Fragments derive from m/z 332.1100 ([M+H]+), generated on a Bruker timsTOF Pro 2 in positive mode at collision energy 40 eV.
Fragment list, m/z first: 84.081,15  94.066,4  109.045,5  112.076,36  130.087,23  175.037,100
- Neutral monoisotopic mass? 331.1031
- Ion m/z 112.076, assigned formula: C6H10NO+
- Composition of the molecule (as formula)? C15H16F3NO4
- What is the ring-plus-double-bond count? 7
- Structural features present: carboxylic acid; amide; benzene ring; piperidine; trifluoromethyl
- So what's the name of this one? 1-{2-[4-(trifluoromethoxy)phenyl]acetyl}piperidine-4-carboxylic acid
- Best-matching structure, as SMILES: O=C(O)C1CCN(C(=O)Cc2ccc(OC(F)(F)F)cc2)CC1
